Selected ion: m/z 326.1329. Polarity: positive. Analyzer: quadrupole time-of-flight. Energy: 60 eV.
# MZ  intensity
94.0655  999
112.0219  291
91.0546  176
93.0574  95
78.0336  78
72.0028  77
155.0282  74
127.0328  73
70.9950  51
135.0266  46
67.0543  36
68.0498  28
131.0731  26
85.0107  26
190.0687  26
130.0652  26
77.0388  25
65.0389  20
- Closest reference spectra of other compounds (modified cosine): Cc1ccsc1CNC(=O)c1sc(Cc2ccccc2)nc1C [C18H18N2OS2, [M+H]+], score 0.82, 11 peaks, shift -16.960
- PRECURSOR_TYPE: [M+H]+
- Give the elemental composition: C18H19N3OS
- Signature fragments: 91.0546 = benzyl/tropylium; 77.0388 = phenyl
- Candidate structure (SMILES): Cc1nc(Cc2ccccc2)sc1C(=O)NCc1ccn(C)c1
